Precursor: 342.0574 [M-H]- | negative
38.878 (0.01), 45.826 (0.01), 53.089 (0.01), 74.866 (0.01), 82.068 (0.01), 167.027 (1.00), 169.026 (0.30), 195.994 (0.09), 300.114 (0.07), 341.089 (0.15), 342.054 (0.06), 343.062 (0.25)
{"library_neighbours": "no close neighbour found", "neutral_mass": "343.0645", "formula": "C15H18ClNO4S", "fragments": "167.027 C9H8ClO-", "smiles": "O=C(NC1CCS(=O)(=O)CC1)C1CCOc2ccc(Cl)cc21", "instrument": "Bruker timsTOF Pro 2", "collision_energy": "20/40/60 eV combined", "ccs": "187.1"}
